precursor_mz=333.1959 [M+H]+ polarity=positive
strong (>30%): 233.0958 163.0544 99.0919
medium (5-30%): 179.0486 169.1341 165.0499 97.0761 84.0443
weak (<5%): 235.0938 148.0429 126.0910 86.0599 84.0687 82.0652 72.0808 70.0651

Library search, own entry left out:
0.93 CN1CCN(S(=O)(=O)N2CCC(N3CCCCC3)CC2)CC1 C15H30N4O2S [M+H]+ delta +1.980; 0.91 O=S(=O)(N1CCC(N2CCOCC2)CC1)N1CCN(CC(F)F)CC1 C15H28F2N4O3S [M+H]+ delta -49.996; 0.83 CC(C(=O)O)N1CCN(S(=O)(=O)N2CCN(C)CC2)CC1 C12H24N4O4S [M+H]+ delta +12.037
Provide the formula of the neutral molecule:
C14H28N4O3S
Which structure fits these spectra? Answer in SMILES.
C1CN(S(=O)(=O)N2CCN(C)CC2)CCC1N1CCOCC1
Which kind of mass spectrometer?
Bruker timsTOF Pro 2
Collision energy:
40 eV
Collision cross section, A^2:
173.0
